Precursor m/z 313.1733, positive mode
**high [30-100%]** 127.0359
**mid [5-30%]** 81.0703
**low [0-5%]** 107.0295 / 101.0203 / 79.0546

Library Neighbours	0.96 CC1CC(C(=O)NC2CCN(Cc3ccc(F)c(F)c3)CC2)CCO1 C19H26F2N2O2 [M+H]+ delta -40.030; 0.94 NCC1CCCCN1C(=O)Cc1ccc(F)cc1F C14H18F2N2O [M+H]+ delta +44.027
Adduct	[M+H]+
Formula	C16H22F2N2O2
Fragments	127.0359 C7H5F2+, 81.0703 C6H9+, 79.0546 C6H7+
Groups	alcohol, urea, benzene ring, aryl fluoride
Smiles	CC(CNC(=O)NC1CCC(O)CC1)c1ccc(F)c(F)c1
Instrument	Bruker timsTOF Pro 2
Collision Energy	60 eV
Ccs	174.0
